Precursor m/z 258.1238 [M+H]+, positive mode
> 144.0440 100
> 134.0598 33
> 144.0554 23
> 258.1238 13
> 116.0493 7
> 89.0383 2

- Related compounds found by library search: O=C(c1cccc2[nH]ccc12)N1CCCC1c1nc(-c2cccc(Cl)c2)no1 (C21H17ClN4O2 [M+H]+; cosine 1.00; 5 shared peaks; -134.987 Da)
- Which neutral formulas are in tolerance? C14H15N3O2 (+0.4 ppm), C7H15N9S (-2.3 ppm), C9H18F3N3S (-3.2 ppm), C8H21Cl2N5 (-3.4 ppm), C9H16ClN7 (+3.7 ppm); 8 CHNOPSFCl formulas within 5 ppm
- Provide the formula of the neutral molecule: C14H15N3O2
- Key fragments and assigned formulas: 144.0440 C9H6NO+; 116.0493 C8H6N+
- Precursor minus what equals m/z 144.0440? C5H10N2O
- Canonical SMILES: NC(=O)C1CCN(C(=O)c2ccc3[nH]ccc3c2)C1
- Instrument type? Orbitrap ID-X
- Energy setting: NCE 15/20/60 merged
